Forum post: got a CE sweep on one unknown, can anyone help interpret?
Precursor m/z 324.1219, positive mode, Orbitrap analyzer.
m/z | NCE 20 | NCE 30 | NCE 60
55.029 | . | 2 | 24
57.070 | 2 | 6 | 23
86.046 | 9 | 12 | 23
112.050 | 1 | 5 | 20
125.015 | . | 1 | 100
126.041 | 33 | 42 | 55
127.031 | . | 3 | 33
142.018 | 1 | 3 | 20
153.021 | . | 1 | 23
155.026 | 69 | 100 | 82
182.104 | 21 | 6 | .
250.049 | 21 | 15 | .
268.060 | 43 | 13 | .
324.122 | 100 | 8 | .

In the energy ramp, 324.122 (C14H19ClN5O2+) starts as the base peak and 125.015 (C7H6Cl+) ends as it.
In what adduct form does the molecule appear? [M+H]+. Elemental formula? C14H18ClN5O2. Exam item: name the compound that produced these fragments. N-(2-butyl-2H-tetrazol-5-yl)-2-(4-chloro-2-methylphenoxy)acetamide. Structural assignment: n1(CCCC)nnc(NC(=O)COc2ccc(Cl)cc2C)n1.
